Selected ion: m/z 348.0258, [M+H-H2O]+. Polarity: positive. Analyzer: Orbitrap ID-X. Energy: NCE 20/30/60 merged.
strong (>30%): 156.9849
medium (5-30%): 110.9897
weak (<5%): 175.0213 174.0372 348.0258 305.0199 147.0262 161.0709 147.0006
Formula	C17H13ClFNO3S
Fragments	175.0213 C10H7OS+, 174.0372 C10H8NS+, 156.9849 C7H3ClFO+
Rdbe	11
Smiles	O=C(NCC(O)c1ccc(-c2ccsc2)o1)c1c(F)cccc1Cl
